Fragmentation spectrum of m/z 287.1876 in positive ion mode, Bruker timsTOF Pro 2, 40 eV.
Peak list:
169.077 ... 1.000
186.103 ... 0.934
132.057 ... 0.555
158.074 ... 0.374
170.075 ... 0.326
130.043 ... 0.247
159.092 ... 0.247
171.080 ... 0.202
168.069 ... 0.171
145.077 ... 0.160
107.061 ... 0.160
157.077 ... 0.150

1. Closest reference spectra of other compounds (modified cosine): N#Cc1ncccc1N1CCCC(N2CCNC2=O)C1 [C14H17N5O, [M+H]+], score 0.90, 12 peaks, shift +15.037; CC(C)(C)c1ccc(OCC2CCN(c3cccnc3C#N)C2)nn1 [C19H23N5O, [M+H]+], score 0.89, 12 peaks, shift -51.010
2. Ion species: [M+H]+
3. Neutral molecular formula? C16H22N4O
4. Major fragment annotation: 186.103 C11H12N3+, 169.077 C11H9N2+, 132.057 C7H6N3+
5. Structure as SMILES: CC1CN(C2CCN(c3cccnc3C#N)CC2)CCO1
